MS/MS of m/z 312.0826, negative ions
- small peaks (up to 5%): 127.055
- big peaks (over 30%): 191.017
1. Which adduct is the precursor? [M-H]-
2. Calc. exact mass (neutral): 313.0885
3. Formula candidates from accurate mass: C8H20ClN7S2 (-3.6 ppm), C16H15N3O2S (+4.4 ppm), C12H21ClFNO3S (-5.1 ppm), C15H14F3NO3 (-8.6 ppm), C7H16ClF4N5O2 (-9.5 ppm); 54 CHNOPSFCl formulas within 10 ppm
4. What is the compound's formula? C16H15N3O2S
5. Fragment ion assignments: 191.017 C10H7O2S-
6. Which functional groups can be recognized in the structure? sulfone; benzene ring
7. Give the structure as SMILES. O=S(=O)(Cc1nc(C2CC2)n[nH]1)c1ccc2ccccc2c1
8. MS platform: Bruker timsTOF Pro 2
9. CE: 20 eV
10. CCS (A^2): 238.8
